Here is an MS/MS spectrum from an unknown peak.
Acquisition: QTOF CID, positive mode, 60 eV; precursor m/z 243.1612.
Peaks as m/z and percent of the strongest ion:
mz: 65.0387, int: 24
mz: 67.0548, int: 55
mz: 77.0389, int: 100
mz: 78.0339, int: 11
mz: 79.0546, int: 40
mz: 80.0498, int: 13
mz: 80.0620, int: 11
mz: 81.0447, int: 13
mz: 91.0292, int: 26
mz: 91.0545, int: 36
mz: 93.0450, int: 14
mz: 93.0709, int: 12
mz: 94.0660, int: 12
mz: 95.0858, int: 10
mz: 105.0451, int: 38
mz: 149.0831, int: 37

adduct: [M+H]+
formula: C14H18N4
smiles: Cc1nnc(NCC2CC=CCC2)c(C#N)c1C
